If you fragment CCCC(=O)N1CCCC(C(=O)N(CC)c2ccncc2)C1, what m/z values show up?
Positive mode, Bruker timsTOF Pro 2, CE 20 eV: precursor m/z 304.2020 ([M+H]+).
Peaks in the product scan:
m/z (Th)	norm. int.	assignment
84.0812	0.05	C5H10N+
112.0764	0.15	C6H10NO+
123.0923	0.46	C7H11N2+
139.1237	0.38	C8H15N2+
154.1236	0.12	C9H16NO+
181.1345	0.03	C10H17N2O+
182.1186	0.25	C10H16NO2+
209.1654	1.00	C12H21N2O+
234.1604	0.02	C13H20N3O+
304.2026	0.50	C17H26N3O2+
CCS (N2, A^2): 173.6
